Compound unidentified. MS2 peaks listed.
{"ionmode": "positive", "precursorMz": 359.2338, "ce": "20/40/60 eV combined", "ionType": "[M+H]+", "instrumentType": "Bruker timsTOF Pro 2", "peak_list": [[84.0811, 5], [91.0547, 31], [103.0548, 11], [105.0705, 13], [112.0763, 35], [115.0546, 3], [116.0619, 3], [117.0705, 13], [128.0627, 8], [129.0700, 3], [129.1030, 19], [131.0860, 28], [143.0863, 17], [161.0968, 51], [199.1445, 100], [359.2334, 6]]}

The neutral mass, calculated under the [M+H]+ assumption, is 359.2338 - 1.0073 = 358.2265 Da.
Formula: C21H30N2O3, +2.5 ppm, RDBE 8 (one of 29 candidates at 10 ppm).
Interpreting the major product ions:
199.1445 C10H19N2O2+, loss of C11H12O
161.0968 C11H13O+, loss of C10H18N2O2
131.0860 C10H11+, loss of C11H20N2O3
112.0763 C6H10NO+, loss of C15H21NO2
91.0547 C7H7+, loss of C14H24N2O3
Likely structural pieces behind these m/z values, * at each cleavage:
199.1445 *NC(=O)C1CCN(C(=O)C(C)C)CC1
161.0968 *C1(c2ccccc2)CCOCC1
The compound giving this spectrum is 1-(2-methylpropanoyl)-N-(4-phenyloxan-4-yl)piperidine-4-carboxamide, C21H30N2O3, SMILES N1(C(=O)C(C)C)CCC(C(=O)NC2(c3ccccc3)CCOCC2)CC1.
